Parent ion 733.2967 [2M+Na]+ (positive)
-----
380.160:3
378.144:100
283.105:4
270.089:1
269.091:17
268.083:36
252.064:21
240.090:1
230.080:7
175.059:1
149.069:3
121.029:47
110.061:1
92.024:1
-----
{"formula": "C19H21N3O4", "fragments": "283.105 C14H16N2NaO3+; 269.091 C13H14N2NaO3+; 252.064 C13H11NNaO3+; 121.029 C7H5O2+", "smiles": "Cc1cc(CN(C)C(=O)c2ccc(OCc3c(C)noc3C)cc2)no1", "instrument": "Bruker timsTOF Pro 2", "collision_energy": "60 eV", "ccs": "263.0"}
